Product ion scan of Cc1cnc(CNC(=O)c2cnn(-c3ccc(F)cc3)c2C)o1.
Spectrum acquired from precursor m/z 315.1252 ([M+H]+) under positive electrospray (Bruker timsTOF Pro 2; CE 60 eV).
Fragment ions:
|peak_mz|Relative intensity|label|
|-----|-----|-----|
|95.029|100|C6H4F+|
|136.056|84||
|148.056|73||
|203.062|62|C11H8FN2O+|
|134.040|59||
|160.044|46|C9H5FN2+|
|101.039|33||
|151.067|32||
|107.030|30||
|174.059|30|C10H7FN2+|
|175.067|27|C10H8FN2+|
|128.050|24||
|147.042|23||
|75.023|17|C6H3+|
|110.040|17||
CCS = 177.7
